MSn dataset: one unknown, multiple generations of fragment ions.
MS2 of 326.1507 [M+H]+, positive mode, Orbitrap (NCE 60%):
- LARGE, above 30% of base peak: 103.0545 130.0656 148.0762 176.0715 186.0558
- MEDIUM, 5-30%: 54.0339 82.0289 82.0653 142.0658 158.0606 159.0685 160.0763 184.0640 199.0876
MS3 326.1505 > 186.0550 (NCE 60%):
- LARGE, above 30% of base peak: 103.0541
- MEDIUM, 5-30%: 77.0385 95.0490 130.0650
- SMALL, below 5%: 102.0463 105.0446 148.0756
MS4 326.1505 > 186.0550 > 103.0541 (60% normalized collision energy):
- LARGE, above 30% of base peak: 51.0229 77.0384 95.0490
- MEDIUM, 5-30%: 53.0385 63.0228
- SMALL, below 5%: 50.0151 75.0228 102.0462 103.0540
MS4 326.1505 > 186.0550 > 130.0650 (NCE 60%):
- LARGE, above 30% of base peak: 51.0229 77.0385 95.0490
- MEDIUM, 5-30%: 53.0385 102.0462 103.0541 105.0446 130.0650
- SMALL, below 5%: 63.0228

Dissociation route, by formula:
C18H20N3O3+ -(C7H12N2O)-> C11H8NO2+ -(C2O2)-> C9H8N+
Q: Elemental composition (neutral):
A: C18H19N3O3
Q: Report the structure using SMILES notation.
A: CCc1nocc1CN(C)C(=O)c1ccc2c(C)cc(=O)[nH]c2c1
